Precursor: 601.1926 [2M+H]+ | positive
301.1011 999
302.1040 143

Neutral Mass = 300.0932
Formula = C16H16N2O2S
Instrument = Bruker timsTOF Pro 2
Collision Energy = 20 eV
Ccs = 238.8
